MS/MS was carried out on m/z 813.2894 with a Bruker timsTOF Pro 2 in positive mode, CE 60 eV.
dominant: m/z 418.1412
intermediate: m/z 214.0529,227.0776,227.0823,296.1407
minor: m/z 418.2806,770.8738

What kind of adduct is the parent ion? [2M+Na]+. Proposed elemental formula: C18H25N3O5S. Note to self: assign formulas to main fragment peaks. 227.0823 C8H16N2NaO2S+, 214.0529 C9H12NO3S+. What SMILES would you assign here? CNC(=O)c1cccc(CCNC(=O)N2CC3C(OC)CS(=O)(=O)C3C2)c1.
